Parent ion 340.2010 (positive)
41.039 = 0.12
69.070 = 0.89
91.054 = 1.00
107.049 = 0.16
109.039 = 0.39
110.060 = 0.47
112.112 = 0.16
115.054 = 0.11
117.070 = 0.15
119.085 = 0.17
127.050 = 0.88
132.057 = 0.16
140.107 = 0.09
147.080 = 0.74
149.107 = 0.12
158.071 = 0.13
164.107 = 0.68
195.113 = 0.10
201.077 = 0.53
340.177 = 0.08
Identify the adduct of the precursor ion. [M+H]+
Candidate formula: C20H25N3O2
Major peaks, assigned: 164.107 C10H14NO+, 147.080 C10H11O+, 109.039 C5H5N2O+, 91.054 C7H7+, 69.070 C5H9+
Instrument: Orbitrap ID-X
Which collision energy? NCE 45
